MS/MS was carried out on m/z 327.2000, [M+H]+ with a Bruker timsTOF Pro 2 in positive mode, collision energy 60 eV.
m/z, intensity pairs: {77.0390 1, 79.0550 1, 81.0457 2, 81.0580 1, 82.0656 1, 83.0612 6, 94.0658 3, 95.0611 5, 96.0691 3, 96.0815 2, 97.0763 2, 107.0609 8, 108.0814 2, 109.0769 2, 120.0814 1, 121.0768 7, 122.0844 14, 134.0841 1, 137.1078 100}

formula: C16H24F2N4O
smiles: Cn1ccnc1C1N(C(=O)NC2CCC(F)(F)CC2)CC1(C)C
name: N-(4,4-difluorocyclohexyl)-3,3-dimethyl-2-(1-methyl-1H-imidazol-2-yl)azetidine-1-carboxamide
